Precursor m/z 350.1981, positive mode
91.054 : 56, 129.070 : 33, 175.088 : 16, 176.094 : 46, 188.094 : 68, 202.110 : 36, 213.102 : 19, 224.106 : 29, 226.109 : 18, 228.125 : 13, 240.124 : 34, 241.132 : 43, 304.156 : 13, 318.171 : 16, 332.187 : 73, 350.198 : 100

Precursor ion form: [M+H]+
Elemental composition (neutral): C20H23N5O
Top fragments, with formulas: 332.187 C20H22N5+; 188.094 C9H10N5+; 91.054 C7H7+
Compound: [1-(9-cyclopropyl-9H-purin-6-yl)-3-phenylpiperidin-3-yl]methanol
Can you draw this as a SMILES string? OCC1(c2ccccc2)CCCN(c2ncnc3c2ncn3C2CC2)C1
Instrument: Bruker timsTOF Pro 2
Collision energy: 40 eV
Collision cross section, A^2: 183.3
